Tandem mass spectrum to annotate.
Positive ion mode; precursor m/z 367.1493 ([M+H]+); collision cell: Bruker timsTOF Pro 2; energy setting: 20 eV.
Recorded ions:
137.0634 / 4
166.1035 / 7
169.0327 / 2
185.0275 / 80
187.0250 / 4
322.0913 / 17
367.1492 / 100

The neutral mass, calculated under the [M+H]+ assumption, is 367.1493 - 1.0073 = 366.1420 Da.
Candidates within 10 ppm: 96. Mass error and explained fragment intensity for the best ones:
C11H23FN8OS2 0.0 ppm, 100%
C18H21ClF2N4 -0.7 ppm, 100%
C16H17F3N6O +1.2 ppm, 100%
C18H23FN2O3S +1.9 ppm, 100%
Same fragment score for C18H23FN2O3S and C18H21ClF2N4; reported formula C18H23FN2O3S (error +1.9 ppm, RDBE 8).
Assign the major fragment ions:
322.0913 C16H17FNO3S+, loss of dimethylamine or ethylamine (C2H7N)
185.0275 C8H9O3S+, loss of C10H15FN2
166.1035 C10H13FN+, loss of C8H11NO3S
Fragment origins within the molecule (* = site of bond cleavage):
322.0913 *C(CNS(=O)(=O)c1ccc(OCC)cc1)c1cccc(F)c1
185.0275 *S(=O)(=O)c1ccc(OCC)cc1
166.1035 *CC(c1cccc(F)c1)N(C)C
Answer: N-[2-(dimethylamino)-2-(3-fluorophenyl)ethyl]-4-ethoxybenzene-1-sulfonamide; C18H23FN2O3S; CCOc1ccc(S(=O)(=O)NCC(c2cccc(F)c2)N(C)C)cc1
Stereoisomers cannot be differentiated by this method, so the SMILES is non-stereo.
